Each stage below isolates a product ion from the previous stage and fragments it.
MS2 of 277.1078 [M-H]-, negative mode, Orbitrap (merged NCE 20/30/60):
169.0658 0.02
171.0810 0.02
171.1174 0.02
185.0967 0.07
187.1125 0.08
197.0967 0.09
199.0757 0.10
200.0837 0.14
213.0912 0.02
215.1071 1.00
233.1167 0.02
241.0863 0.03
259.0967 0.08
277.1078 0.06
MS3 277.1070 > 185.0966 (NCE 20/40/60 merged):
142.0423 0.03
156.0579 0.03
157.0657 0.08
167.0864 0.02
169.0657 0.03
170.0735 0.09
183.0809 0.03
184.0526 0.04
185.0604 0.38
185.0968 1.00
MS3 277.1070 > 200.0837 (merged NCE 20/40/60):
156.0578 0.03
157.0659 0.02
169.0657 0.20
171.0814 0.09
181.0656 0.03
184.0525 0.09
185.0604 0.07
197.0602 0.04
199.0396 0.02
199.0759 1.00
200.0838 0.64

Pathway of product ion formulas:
C15H17O5- -(C2H4O4)-> C13H13O-
C15H17O5- -(C2H5O3)-> C13H12O2-
FORMULA	C15H18O5
SMILES	CC1=C2C(=O)C=C(CO)C2C2OC(=O)C(C)C2C(O)C1
NAME	11beta,13-Dihydrolactucin
REPORTED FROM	Cichorium intybus, Cichorium endivia, Lactuca sativa, Cichorium pumilum and 10 more
